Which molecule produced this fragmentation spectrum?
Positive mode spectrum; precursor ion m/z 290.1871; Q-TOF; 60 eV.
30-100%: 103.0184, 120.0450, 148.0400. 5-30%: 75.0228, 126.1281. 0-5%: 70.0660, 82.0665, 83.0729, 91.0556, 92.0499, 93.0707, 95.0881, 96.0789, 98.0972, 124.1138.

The [M+H]+ assignment implies a neutral mass of 290.1871 - 1.0073 = 289.1798 Da.
For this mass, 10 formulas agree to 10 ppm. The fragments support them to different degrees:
C16H23N3O2 +2.8 ppm, 99%
C11H24ClN7 +5.7 ppm, 92%
C11H21F2N7 -9.8 ppm, 76%
Assigned: C16H23N3O2; ppm error +2.8; rings + double bonds 7.
The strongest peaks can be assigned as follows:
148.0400 C8H6NO2+, loss of C8H18N2
126.1281 C8H16N+, loss of C8H8N2O2
120.0450 C7H6NO+, loss of C9H18N2O
103.0184 C7H3O+, loss of C9H21N3O
98.0972 C6H12N+, loss of C10H12N2O2
75.0228 C6H3+, loss of C10H21N3O2
Fragment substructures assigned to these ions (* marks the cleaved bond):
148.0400 *C(=O)c1ccc(C(N)=O)cc1
126.1281 *CCC1CCCN(C)C1
120.0450 *c1ccc(C(N)=O)cc1
98.0972 *C1CCCN(C)C1
Here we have N1-[2-(1-methylpiperidin-3-yl)ethyl]benzene-1,4-dicarboxamide, C16H23N3O2, whose SMILES is CN1CCCC(CCNC(=O)c2ccc(C(N)=O)cc2)C1.
